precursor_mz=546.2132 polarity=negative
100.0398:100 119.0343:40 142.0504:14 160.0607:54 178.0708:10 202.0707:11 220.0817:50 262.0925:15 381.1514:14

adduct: [M+HCOO]-
candidate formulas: C28H33F2NO3S (+0.2 ppm), C18H35N3O13 (-4.0 ppm), C21H36N5O5PS (-4.9 ppm); 122 CHNOPSFCl formulas within 5 ppm
formula: C18H35N3O13
class: Organooxygen compounds / Carbohydrates and carbohydrate conjugates
np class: Carbohydrates; Polyols
name: D-Glucosaminide
smiles: NC1C(OC2C(CO)OC(OC3C(CO)OC(O)C(N)C3O)C(N)C2O)OC(CO)C(O)C1O
reported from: Mycosphaerella pinodes
instrument: Orbitrap ID-X
collision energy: NCE 30
